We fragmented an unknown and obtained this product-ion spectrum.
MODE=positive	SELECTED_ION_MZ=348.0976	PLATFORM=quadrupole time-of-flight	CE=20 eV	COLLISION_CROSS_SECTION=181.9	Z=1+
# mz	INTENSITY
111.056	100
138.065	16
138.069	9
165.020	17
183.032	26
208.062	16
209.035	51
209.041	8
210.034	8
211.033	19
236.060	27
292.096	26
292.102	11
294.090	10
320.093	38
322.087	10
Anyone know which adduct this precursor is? [M+H]+. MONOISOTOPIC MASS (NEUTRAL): 347.0898. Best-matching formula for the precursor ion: C14H15ClN7O2+. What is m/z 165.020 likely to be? C9HN4+. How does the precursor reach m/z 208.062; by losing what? C3H9ClN2O2. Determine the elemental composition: C14H14ClN7O2. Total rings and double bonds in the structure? 11. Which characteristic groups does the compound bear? amide, benzene ring, aryl chloride. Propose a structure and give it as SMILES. Cc1noc(C(C)NC(=O)Cn2nnc(-c3ccc(Cl)cc3)n2)n1.
